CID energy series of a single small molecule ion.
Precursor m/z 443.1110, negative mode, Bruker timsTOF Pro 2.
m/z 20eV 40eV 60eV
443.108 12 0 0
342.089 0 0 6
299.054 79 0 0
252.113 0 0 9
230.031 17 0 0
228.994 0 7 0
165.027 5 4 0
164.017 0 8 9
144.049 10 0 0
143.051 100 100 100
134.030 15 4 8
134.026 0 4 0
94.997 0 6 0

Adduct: [M-H]-
Fragments: 230.031 C9H12NO2S2-; 143.051 C10H7O-; 134.030 C4H8NO2S-
Formula: C22H24N2O4S2
Smiles: c1(S(=O)(=O)N2CCCC2)ccc(CC(=O)NCCOc2ccc3ccccc3c2)s1
